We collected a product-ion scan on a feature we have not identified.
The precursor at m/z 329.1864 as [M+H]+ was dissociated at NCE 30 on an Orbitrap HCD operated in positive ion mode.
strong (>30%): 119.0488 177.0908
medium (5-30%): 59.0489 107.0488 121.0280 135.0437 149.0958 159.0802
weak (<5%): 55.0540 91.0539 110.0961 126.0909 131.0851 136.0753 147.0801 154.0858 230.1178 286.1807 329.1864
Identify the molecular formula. C19H24N2O3
Putative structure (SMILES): c1cccc(C(=O)Nc2onc3c2CC(C)CC3)c1OCCCC
What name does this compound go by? 2-butoxy-N-(5-methyl-4,5,6,7-tetrahydro-2,1-benzoxazol-3-yl)benzamide
